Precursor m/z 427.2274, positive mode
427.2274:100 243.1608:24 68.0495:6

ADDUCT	[M+H]+
FORMULA	C22H30N6OS
PRECURSOR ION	C22H31N6OS+
FRAGMENTS	243.1608 C14H19N4+; 68.0495 C4H6N+
RDBE	11
CLASS	Organic acids and derivatives > Carboxylic acids and derivatives > Amino acids, peptides, and analogues
SMILES	Cc1cc(N2CCN(C3CNC(C(=O)N4CCSC4)C3)CC2)n(-c2ccccc2)n1
NAME	Teneligliptin
INSTRUMENT	Orbitrap ID-X
COLLISION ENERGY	NCE 20
